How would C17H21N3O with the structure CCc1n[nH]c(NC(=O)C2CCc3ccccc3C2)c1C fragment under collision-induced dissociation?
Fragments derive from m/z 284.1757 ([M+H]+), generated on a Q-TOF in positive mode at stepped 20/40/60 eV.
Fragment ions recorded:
S >30%: 91.054 [C7H7+]	126.103 [C6H12N3+]	131.086 [C10H11+]	284.176 [C17H22N3O+] | M 5-30%: 98.072 [C4H8N3+]	116.062 [C9H8+]	129.070 [C10H9+]	266.166 [C17H20N3+]
CCS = 167.8
